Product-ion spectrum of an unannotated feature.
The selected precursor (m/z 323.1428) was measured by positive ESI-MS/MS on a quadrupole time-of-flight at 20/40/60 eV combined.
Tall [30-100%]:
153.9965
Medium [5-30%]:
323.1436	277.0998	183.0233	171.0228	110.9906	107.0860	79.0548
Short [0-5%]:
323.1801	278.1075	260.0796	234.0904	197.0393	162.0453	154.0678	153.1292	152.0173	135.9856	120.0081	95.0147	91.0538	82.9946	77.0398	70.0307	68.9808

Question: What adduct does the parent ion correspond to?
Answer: [M+H]+
Question: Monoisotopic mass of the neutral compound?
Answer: 322.1351
Question: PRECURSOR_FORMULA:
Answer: C16H23N2O3S+
Question: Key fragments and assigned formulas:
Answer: 277.0998 C14H17N2O2S+, 153.9965 C6H4NO2S+, 110.9906 C5H3OS+, 107.0860 C8H11+, 79.0548 C6H7+
Question: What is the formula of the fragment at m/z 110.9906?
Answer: C5H3OS+
Question: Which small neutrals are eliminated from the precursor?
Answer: C2H6O (ethanol) to 277.0998
Question: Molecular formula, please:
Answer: C16H22N2O3S
Question: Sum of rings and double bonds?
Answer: 7
Question: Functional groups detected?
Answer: amide, thiophene
Question: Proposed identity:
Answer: N2-{3-ethoxyspiro[3.4]octan-1-yl}thiophene-2,4-dicarboxamide
Question: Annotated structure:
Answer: s1cc(C(N)=O)cc1C(=O)NC1CC(OCC)C12CCCC2
